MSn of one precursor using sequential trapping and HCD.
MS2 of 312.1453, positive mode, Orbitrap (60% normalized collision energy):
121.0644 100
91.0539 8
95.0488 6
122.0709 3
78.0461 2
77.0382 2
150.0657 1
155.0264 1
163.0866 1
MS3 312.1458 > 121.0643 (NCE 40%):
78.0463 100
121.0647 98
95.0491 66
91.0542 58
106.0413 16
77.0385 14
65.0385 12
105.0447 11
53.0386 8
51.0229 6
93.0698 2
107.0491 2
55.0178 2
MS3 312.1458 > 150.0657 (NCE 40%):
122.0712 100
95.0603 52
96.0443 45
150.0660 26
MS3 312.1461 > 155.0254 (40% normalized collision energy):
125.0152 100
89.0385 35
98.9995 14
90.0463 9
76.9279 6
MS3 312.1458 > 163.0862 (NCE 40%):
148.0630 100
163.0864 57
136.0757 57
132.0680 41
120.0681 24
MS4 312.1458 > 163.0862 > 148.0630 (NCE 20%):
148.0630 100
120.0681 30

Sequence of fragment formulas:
C16H18N5O2+ -(C8H9N5O)-> C8H9O+
C16H18N5O2+ -(C7H7N3O)-> C9H11N2O+ -(CH3)-> C8H8N2O+
Adduct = [M+H]+
Formula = C16H17N5O2
Smiles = COc1ccc(Cc2noc(C3CCc4ncnn4C3)n2)cc1
